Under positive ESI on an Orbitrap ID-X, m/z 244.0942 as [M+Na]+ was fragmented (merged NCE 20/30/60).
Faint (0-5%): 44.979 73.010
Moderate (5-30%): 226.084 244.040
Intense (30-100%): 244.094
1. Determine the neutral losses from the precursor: H2O (water) to 226.084
2. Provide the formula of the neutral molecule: C12H15NO3
3. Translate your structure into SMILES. c1c2c([nH]c(=O)c1C(=O)O)CCC(C)(C)C2
